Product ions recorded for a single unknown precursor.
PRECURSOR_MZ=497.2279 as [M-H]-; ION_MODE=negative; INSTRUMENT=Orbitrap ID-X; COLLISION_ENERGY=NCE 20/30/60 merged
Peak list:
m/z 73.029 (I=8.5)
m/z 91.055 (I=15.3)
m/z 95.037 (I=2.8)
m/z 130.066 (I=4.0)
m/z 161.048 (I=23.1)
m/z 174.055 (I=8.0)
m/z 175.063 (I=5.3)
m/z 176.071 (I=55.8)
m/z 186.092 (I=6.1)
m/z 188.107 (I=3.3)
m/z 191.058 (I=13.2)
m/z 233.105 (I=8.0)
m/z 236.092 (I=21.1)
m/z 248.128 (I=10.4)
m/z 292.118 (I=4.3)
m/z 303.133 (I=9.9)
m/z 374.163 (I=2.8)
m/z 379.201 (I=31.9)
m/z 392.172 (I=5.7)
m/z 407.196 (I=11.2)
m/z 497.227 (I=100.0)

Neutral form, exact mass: 498.2366. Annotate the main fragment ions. 379.201 C23H27N2O3-, 176.071 C10H10NO2-, 161.048 C9H7NO2-. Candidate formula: C27H34N2O7. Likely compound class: Carboxylic acids and derivatives / Amino acids, peptides, and analogues. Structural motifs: carboxylic acid, ester, amide, methoxy, secondary amine, benzene ring. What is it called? Moexipril. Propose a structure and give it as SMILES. CCOC(=O)C(CCc1ccccc1)NC(C)C(=O)N1Cc2cc(OC)c(OC)cc2CC1C(=O)O.
